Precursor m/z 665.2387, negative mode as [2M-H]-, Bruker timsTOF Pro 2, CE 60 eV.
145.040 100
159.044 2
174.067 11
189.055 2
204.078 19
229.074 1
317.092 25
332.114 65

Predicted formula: C18H15N5O2
2D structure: COc1ccc(-c2nc(CNC(=O)c3ccc(C#N)cc3)n[nH]2)cc1
